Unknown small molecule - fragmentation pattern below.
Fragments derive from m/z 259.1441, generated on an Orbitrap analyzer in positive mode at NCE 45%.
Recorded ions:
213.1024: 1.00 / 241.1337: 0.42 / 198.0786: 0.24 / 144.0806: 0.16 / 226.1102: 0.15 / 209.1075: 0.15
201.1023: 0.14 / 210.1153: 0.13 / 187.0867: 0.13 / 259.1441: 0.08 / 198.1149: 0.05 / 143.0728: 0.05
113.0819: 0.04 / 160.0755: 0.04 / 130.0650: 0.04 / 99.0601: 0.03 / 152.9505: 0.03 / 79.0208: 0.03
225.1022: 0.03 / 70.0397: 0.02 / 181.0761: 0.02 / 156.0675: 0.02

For [M+H]+ the neutral molecule weighs 259.1441 - 1.0073 = 258.1368.
Mass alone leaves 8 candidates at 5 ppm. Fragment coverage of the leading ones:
C15H18N2O2 0.0 ppm, 87%
C6H20FN6O2P -0.4 ppm, 87%
C7H20ClFN6O -1.1 ppm, 63%
C8H18N8S -2.7 ppm, 2%
C10H19ClN6 +3.3 ppm, 54%
Candidate C15H18N2O2 preferred (0.0 ppm, RDBE 8); candidates such as C6H20FN6O2P achieve the same coverage only with more heteroatom kinds.
What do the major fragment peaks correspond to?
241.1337 C15H17N2O+, loss of water (H2O)
226.1102 C14H14N2O+, loss of CH5O
213.1024 C13H13N2O+, loss of C2H6O
209.1075 C14H13N2+, loss of CH6O2
198.0786 C12H10N2O+, loss of C3H9O
Rough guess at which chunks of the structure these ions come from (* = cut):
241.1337 *C1CCCN(c2nccc3c(OC)cccc23)C1
226.1102 *c1cccc2c(N3CCCC(O)C3)nccc12
209.1075 *c1cccc2c(N3CCCC(*)C3)nccc12
These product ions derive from COc1cccc2c(N3CCCC(O)C3)nccc12, molecular formula C15H18N2O2.
Stereo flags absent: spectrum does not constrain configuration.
